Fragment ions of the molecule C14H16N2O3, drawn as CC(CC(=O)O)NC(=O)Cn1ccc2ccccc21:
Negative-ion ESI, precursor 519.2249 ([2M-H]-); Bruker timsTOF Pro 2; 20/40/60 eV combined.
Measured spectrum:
259.111[1000],
173.072[195],
102.058[173],
199.086[53]
CCS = 223.6
